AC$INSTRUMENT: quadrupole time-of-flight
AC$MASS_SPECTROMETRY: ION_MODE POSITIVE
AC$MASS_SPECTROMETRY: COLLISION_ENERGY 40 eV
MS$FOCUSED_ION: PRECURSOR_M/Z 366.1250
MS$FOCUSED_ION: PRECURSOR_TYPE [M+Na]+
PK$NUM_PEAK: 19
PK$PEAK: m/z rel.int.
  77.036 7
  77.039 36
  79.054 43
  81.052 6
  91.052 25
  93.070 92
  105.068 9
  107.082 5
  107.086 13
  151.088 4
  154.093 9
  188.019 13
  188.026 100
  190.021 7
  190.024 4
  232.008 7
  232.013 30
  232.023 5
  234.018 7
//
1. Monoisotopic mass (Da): 343.1354
2. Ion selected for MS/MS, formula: C18H21N3NaO2S+
3. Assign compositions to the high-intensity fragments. 188.026 C7H7N3NaS+, 107.086 C8H11+, 93.070 C7H9+, 79.054 C6H7+, 77.039 C6H5+
4. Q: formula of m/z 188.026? C7H7N3NaS+
5. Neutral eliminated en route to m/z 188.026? C11H14O2
6. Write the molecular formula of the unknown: C18H21N3O2S
7. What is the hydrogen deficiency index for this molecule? 10
8. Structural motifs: ester, pyrazole, thiazole
9. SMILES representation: Cn1cc(-c2nc(C(=O)OCC3=CCC4CC3C4(C)C)cs2)cn1
